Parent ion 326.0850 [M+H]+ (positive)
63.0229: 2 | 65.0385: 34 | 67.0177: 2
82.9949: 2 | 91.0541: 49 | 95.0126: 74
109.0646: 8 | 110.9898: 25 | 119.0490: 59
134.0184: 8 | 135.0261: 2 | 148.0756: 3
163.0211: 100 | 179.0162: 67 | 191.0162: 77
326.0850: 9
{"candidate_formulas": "C10H17ClFN5O2S (+0.5 ppm), C18H15NO3S (+1.4 ppm), C8H13F2N7O3S (+2.6 ppm), C15H14ClF2N3O (-5.0 ppm); 36 CHNOPSFCl formulas within 5 ppm", "formula": "C18H15NO3S", "smiles": "Cc1ccccc1C(=O)NCc1ccc(C(=O)c2ccco2)s1", "instrument": "Orbitrap ID-X, MSn scans merged into one pseudo-MS2", "collision_energy": "stepped or merged NCE 15/20/40/60"}
